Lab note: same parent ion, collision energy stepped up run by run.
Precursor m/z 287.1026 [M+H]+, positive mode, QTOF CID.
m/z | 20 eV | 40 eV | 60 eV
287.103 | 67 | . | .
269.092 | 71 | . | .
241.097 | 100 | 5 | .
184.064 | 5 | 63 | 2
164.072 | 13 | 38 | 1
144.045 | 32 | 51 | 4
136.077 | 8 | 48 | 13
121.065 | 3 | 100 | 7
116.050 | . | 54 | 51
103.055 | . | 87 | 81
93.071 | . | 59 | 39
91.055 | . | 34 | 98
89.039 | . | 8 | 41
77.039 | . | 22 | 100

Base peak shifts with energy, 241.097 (C14H13N2O2+) first, then 77.039 (C6H5+) at the top of the ramp.
{"fragments": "269.092 C15H13N2O3+; 241.097 C14H13N2O2+; 184.064 C11H8N2O+; 164.072 C9H10NO2+; 144.045 C9H6NO+; 136.077 C8H10NO+; 121.065 C8H9O+; 116.050 C8H6N+", "formula": "C15H14N2O4", "smiles": "O=C(O)c1ccc(C(=O)N2CCCC2c2ccco2)cn1"}
